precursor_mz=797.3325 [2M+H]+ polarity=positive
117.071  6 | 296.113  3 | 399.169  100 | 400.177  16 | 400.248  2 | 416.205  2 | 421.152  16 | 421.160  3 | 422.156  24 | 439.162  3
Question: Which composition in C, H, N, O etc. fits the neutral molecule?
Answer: C25H22N2O3
Question: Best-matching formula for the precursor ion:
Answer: C50H45N4O6+
Question: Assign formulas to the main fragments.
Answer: 399.169 C25H23N2O3+, 117.071 C9H9+
Question: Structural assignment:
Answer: O=C(NCC1Cc2ccccc21)C(=O)Nc1cccc(-c2ccc3c(c2)CCO3)c1
Question: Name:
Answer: N-({bicyclo[4.2.0]octa-1,3,5-trien-7-yl}methyl)-N'-[3-(2,3-dihydro-1-benzofuran-5-yl)phenyl]ethanediamide
Question: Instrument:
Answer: Bruker timsTOF Pro 2
Question: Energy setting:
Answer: 40 eV
Question: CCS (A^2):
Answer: 270.6
